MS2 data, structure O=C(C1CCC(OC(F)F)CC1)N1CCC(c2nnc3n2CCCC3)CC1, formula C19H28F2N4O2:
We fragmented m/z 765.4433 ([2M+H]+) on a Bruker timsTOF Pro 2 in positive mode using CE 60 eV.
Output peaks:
207.1607 <251> 233.1398 <42> 297.2079 <104> 315.2188 <1000>
Collision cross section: 272.2
